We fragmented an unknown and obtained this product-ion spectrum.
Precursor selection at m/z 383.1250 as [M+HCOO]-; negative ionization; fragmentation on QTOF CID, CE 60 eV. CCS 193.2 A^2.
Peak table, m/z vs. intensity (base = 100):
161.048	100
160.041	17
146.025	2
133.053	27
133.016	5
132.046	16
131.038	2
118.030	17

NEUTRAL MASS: 338.1267
PRECURSOR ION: C20H19N2O6-
FRAGMENTS: 161.048 C9H7NO2-; 160.041 C9H6NO2-; 133.053 C8H7NO-; 132.046 C8H6NO-; 118.030 C7H4NO-
FORMULA: C19H18N2O4
RDBE: 12
GROUPS: lactam; alcohol; nitrile; benzene ring
NAME: 4-{2-hydroxy-3-[(2-oxo-1,2,3,4-tetrahydroquinolin-6-yl)oxy]propoxy}benzonitrile
SMILES: c1(OCC(O)COc2ccc(C#N)cc2)ccc2c(c1)CCC(=O)N2
